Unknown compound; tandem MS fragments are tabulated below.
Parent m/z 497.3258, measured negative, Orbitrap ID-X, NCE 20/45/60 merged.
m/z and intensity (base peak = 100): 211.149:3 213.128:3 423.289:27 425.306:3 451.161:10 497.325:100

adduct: [M-H]-
formula: C31H46O5
np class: Terpenoids; Triterpenoids
smiles: C=C(CCC(C(=O)O)C1C(O)CC2(C)C3=CCC(C(=C)C)C(C)(CCC(=O)O)C3=CCC12C)C(C)C
name: Poricoic acid A
reported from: Wolfiporia extensa
